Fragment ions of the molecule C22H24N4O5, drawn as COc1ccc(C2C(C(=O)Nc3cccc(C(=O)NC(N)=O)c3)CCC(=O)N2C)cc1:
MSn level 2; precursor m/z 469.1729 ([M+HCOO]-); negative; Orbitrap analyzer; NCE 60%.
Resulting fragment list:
m/z 41.9980 16 CNO-, 69.0340 3 C4H5O-, 84.0449 44 C4H6NO-, 92.0500 2 C6H6N-, 126.0553 25 C6H8NO2-, 135.0557 100 C7H7N2O-, 145.0651 9 C10H9O-, 146.0730 8, 160.0270 3 C8H4N2O2-, 161.0349 45 C8H5N2O2-, 172.0522 3, 188.0708 7 C11H10NO2-, 189.0661 5 C10H9N2O2-, 202.0865 21 C12H12NO2-, 204.1021 3 C12H14NO2-, 229.0732 2, 279.0767 6, 295.1079 8 C17H15N2O3-, 380.1608 13 C21H22N3O4-
